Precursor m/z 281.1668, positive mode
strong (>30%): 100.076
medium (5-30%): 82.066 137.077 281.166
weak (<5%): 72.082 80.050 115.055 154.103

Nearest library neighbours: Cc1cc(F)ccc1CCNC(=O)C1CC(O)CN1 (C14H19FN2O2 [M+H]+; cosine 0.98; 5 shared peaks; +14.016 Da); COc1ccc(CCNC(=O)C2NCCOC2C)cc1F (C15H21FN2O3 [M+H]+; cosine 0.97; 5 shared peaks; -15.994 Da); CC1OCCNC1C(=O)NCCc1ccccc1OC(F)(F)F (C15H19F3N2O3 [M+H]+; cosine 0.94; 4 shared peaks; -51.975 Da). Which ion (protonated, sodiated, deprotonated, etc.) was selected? [M+H]+. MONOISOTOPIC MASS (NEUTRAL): 280.1587. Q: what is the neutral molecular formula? C15H21FN2O2. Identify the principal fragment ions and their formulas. 137.077 C9H10F+, 100.076 C5H10NO+, 82.066 C5H8N+. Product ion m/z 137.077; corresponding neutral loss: C6H12N2O2. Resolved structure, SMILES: Cc1cc(F)ccc1CCNC(=O)C1NCCOC1C. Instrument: Bruker timsTOF Pro 2. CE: 20/40/60 eV combined.
